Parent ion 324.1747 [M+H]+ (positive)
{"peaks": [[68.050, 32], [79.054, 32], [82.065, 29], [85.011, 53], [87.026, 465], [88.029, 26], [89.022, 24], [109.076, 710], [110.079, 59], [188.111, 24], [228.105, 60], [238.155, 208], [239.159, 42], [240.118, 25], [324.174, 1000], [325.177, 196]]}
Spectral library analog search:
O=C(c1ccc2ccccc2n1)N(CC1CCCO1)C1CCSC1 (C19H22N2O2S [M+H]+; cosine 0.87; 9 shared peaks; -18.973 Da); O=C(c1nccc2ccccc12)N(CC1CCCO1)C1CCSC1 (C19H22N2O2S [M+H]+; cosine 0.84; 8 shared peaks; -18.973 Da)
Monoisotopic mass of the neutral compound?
323.1667
Formula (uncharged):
C16H25N3O2S
Major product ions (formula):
238.155 C12H20N3O2+, 228.105 C11H18NO2S+, 109.076 C6H9N2+, 87.026 C4H7S+, 85.011 C4H5S+
What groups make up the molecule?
amide; thioether; pyrazole
What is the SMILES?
O=C(Cn1nc(C)cc1C)N(CC1CCCO1)C1CCSC1
Any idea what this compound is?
2-(3,5-dimethyl-1H-pyrazol-1-yl)-N-[(oxolan-2-yl)methyl]-N-(thiolan-3-yl)acetamide
Instrument:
Bruker timsTOF Pro 2
CE:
20/40/60 eV combined
CCS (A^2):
177.0
